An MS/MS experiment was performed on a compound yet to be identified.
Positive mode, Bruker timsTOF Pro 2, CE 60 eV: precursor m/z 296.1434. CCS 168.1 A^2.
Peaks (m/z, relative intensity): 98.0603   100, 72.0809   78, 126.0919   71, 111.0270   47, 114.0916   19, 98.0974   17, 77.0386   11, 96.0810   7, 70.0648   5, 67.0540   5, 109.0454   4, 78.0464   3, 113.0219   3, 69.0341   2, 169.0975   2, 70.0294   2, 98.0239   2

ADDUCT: [M+H]+
FORMULA: C14H21N3O2S
SMILES: O=C(NCCC(=O)N1CCCC1)NCCc1cccs1
